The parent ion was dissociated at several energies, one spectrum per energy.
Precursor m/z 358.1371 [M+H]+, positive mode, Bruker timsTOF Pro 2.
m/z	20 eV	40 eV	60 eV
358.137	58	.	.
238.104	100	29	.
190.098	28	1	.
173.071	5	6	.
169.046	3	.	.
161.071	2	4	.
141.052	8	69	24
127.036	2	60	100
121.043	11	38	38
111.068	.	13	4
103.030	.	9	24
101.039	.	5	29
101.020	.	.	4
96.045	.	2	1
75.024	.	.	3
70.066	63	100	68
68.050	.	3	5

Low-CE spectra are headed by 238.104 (C13H14F2NO+); high-CE spectra are headed by 127.036 (C7H5F2+).
formula	C19H17F2N3O2
name	6-({1-[3-(2,4-difluorophenyl)propanoyl]pyrrolidin-3-yl}oxy)pyridine-3-carbonitrile
smiles	N#Cc1ccc(OC2CCN(C(=O)CCc3ccc(F)cc3F)C2)nc1
